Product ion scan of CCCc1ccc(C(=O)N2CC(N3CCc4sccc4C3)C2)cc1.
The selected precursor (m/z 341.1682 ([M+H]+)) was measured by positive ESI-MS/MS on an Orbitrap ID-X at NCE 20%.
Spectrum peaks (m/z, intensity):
> 30 % | 147.080,178.069,231.149,341.167
5–30 % | 138.037,152.053,312.142
≤ 5 % | 149.042,150.103,166.069,196.079,313.137
